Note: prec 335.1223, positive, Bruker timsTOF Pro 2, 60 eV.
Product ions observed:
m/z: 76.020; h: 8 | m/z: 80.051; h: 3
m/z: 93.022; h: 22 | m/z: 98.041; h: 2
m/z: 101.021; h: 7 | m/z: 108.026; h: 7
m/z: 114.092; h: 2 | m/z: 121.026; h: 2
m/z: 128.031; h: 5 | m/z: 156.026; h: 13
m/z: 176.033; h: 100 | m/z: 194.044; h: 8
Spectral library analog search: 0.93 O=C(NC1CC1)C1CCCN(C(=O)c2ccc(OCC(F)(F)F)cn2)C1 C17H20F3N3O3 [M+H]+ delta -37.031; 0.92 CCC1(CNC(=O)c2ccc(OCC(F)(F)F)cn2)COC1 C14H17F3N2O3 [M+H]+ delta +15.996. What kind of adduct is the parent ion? [M+H]+. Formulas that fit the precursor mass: C10H19N6O5P (-1.3 ppm), C13H22ClF3O4 (-2.5 ppm), C14H17F3N2O4 (+2.9 ppm), C8H20ClFN6O5 (-5.2 ppm), C15H24FO3PS (-5.3 ppm); 76 CHNOPSFCl formulas within 10 ppm. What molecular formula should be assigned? C14H17F3N2O4. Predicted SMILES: COC1CC(CO)N(C(=O)c2ccc(OCC(F)(F)F)cn2)C1.
